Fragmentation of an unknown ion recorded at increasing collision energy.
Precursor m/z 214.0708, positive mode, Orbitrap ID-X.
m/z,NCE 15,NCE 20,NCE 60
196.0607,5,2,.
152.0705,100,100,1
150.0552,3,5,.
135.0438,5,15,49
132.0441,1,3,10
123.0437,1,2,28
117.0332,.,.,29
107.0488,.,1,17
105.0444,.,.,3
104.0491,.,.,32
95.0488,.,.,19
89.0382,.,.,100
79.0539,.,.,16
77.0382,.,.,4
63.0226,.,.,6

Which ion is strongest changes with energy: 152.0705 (C8H10NO2+) at the low end, 89.0382 (C7H5+) at the high end.
adduct	[M+H]+
fragments	152.0705 C8H10NO2+, 135.0438 C8H7O2+, 132.0441 C8H6NO+, 123.0437 C7H7O2+, 117.0332 C8H5O+, 107.0488 C7H7O+, 104.0491 C7H6N+, 95.0488 C6H7O+
formula	C9H11NO5
smiles	NC(C(=O)O)C(O)c1ccc(O)c(O)c1
name	droxidopa
